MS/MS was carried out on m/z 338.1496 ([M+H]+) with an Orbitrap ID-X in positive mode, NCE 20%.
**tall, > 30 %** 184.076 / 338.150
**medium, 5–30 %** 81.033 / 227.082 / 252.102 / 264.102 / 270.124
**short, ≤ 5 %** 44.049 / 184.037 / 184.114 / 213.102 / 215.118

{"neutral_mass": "337.1426", "precursor_ion": "C19H20N3O3+", "fragments": "270.124 C15H16N3O2+, 227.082 C13H11N2O2+, 215.118 C13H15N2O+, 184.076 C12H10NO+, 81.033 C5H5O+", "formula": "C19H19N3O3", "rdbe": "12", "groups": "urea, benzene ring, pyridine, furan", "name": "3-[(FURAN-2-YL)METHYL]-1-METHYL-1-[(2-PHENOXYPYRIDIN-3-YL)METHYL]UREA", "smiles": "CN(Cc1cccnc1Oc1ccccc1)C(=O)NCc1ccco1"}
